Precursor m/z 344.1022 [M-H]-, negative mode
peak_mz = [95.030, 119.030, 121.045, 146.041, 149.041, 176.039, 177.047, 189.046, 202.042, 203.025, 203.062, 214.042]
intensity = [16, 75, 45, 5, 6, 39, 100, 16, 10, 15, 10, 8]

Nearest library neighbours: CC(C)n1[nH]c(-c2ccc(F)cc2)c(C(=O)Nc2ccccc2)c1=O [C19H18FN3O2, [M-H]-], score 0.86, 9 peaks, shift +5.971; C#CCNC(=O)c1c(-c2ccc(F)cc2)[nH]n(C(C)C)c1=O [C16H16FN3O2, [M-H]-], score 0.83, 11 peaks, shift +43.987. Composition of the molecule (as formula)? C15H15F4N3O2. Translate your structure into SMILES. CC(C)n1[nH]c(-c2ccc(F)cc2)c(C(=O)NCC(F)(F)F)c1=O. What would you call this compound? 5-(4-fluorophenyl)-3-oxo-2-(propan-2-yl)-N-(2,2,2-trifluoroethyl)-2,3-dihydro-1H-pyrazole-4-carboxamide. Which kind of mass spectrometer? Bruker timsTOF Pro 2. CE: 60 eV. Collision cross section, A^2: 187.0.
